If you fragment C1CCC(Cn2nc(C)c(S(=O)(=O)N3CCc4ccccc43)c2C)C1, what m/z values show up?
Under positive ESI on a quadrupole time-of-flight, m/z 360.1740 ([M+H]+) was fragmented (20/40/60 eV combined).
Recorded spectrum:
Intense: 360.1744 [C19H26N3O2S+]. Moderate: 278.0967 [C13H16N3O2S+]	243.1169	178.1476 [C11H18N2+]	161.0390	119.0737 [C8H9N+]	118.0662 [C8H8N+]	96.0690 [C5H8N2+]. Faint: 143.0284 [C5H7N2OS+]	109.0770 [C6H9N2+]	97.0768 [C5H9N2+]	91.0551 [C7H7+].
Collision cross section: 184.6
